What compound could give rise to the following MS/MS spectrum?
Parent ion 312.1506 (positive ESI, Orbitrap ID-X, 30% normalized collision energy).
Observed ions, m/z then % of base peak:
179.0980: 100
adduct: [M+H]+
fragments: 179.0980 C10H12FN2+
formula: C18H18FN3O
rdbe: 11
groups: urea; benzene ring; aryl fluoride
smiles: N(C(=O)Nc1cccc(C)c1)(C1=NCCC1)c1cccc(F)c1
